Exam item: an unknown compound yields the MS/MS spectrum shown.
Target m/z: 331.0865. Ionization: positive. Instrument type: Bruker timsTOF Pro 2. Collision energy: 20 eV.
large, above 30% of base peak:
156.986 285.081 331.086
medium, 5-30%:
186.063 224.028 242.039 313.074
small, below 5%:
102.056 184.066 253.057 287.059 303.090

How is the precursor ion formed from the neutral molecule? [M+H]+. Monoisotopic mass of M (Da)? 330.0783. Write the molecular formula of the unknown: C14H16ClFN2O4. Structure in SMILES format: c1(F)cccc(C(=O)N2CC(O)C(N(C)CC(=O)O)C2)c1Cl.
